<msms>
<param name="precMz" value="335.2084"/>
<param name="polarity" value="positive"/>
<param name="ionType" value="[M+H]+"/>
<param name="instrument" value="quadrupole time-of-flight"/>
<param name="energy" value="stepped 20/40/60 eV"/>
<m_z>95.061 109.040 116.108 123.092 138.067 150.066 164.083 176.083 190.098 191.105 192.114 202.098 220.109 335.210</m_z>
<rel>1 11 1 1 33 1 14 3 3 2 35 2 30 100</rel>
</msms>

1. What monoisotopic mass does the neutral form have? 334.2005
2. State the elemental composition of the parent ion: C17H27N4O3+
3. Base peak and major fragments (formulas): 220.109 C11H14N3O2+, 192.114 C10H14N3O+, 138.067 C6H8N3O+
4. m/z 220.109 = C11H14N3O2+
5. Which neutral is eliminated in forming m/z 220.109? C6H13NO
6. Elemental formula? C17H26N4O3
7. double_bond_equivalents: 7
8. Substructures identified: amide, methoxy, aniline nitrogen, piperidine, pyrimidine
9. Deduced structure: COc1ccnc(N2CCC(C(=O)N(C)CC3CCOC3)CC2)n1
